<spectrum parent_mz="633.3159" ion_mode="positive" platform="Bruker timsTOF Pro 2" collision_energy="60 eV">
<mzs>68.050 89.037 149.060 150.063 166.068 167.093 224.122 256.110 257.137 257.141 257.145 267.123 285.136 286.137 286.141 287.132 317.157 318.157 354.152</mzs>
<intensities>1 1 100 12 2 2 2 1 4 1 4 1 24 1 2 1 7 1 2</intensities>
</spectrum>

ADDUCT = [2M+H]+
FORMULA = C16H20N4O3
SMILES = COCc1ccc(C(=O)N2CCCC(c3nc(=O)[nH][nH]3)C2)cc1
